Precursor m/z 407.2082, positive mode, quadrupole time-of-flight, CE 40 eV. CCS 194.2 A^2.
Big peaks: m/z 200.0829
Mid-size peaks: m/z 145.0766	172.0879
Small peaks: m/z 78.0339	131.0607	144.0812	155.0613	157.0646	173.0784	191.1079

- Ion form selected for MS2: [M+H]+
- Identify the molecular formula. C23H26N4O3
- To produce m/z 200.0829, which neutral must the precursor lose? C12H17NO2
- Unsaturation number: 13
- Proposed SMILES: CCc1c(C(=O)N2CC(Cc3cc(OC)cc(OC)c3)C2)cnn1-c1ccccn1
- Name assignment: 2-(4-{3-[(3,5-dimethoxyphenyl)methyl]azetidine-1-carbonyl}-5-ethyl-1H-pyrazol-1-yl)pyridine
